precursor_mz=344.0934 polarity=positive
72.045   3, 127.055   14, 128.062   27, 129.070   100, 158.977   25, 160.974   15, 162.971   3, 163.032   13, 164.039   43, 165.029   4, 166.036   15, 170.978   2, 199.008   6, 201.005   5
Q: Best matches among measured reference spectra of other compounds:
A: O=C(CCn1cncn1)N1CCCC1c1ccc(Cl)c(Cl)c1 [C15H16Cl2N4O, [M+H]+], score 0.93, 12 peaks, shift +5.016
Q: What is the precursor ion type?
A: [M+H]+
Q: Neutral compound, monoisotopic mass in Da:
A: 343.0854
Q: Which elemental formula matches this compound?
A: C15H19Cl2N3O2
Q: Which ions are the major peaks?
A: 164.039 C10H9Cl+; 129.070 C10H9+; 128.062 C10H8+
Q: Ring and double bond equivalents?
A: 7
Q: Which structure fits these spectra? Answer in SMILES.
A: CN(C)C(=O)CNC(=O)N1CCCC1c1ccc(Cl)c(Cl)c1
Q: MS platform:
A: Bruker timsTOF Pro 2
Q: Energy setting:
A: 60 eV
Q: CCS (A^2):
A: 178.1
